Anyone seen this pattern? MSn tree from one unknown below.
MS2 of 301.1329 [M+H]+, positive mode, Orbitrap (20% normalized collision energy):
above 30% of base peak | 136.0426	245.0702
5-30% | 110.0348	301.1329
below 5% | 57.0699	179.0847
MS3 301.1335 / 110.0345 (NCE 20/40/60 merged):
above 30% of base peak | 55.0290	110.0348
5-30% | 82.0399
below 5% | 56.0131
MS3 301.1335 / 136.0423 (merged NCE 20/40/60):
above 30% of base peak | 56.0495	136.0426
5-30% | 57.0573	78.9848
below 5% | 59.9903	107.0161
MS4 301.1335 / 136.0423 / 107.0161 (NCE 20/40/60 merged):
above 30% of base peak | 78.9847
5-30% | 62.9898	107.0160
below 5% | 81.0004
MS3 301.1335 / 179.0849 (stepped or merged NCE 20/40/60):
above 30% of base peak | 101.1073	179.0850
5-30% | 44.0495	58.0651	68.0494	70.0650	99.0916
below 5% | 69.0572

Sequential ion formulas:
C12H21N4O3S+, minus C8H17NO2S gives C4H4N3O+
C12H21N4O3S+, minus C8H11N3O gives C4H10NO2S+, minus CH3N gives C3H7O2S+
formula	C12H20N4O3S
smiles	CC(C)(C)n1cc(NC(=O)N2CCS(=O)(=O)CC2)cn1
